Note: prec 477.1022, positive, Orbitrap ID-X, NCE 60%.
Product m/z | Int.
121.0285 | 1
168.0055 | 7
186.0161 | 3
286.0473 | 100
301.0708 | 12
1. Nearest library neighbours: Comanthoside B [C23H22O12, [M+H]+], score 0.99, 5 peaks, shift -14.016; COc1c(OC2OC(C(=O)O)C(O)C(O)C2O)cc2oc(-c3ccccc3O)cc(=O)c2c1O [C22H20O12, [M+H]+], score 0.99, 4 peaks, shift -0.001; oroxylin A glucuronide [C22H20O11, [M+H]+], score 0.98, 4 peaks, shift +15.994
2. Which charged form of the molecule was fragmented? [M+H]+
3. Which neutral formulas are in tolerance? C18H24F4O6S2 (-0.3 ppm), C22H20O12 (-1.2 ppm), C18H16N6O10 (+4.5 ppm); 236 CHNOPSFCl formulas within 5 ppm
4. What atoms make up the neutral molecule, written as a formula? C22H20O12
5. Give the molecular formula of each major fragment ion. 301.0708 C16H13O6+; 286.0473 C15H10O6+
6. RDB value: 13
7. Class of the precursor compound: Flavonoid glycosides
8. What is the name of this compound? 6-O-Methylscutellarin
9. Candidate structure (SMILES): COc1c(OC2OC(C(=O)O)C(O)C(O)C2O)cc2oc(-c3ccc(O)cc3)cc(=O)c2c1O
